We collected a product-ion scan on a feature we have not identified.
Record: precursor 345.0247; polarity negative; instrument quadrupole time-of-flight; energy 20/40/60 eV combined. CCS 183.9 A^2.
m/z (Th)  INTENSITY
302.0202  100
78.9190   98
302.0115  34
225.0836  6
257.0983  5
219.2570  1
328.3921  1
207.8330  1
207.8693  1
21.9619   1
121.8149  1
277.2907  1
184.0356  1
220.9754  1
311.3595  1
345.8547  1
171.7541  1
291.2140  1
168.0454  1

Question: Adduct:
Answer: [M-H]-
Question: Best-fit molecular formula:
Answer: C16H15BrN2O2
Question: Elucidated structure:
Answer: Cc1ccccc1C(=O)NC(C(N)=O)c1cccc(Br)c1
